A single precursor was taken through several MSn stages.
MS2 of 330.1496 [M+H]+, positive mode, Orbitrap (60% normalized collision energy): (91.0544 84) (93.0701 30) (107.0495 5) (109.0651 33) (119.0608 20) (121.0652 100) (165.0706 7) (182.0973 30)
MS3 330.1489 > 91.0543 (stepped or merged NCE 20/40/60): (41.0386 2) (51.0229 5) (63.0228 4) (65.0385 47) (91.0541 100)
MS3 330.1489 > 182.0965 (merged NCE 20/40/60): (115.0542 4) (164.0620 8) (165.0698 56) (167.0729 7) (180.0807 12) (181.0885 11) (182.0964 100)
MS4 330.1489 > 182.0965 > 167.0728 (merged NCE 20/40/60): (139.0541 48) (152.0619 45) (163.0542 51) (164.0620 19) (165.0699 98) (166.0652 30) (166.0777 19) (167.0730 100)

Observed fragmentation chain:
C22H20NO2+ -(C15H13NO2)-> C7H7+
C22H20NO2+ -(C9H8O2)-> C13H12N+ -(CH3)-> C12H9N+
What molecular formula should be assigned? C22H19NO2. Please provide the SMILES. COc1ccccc1CC(=O)Nc1ccc2c(c1)Cc1ccccc1-2.
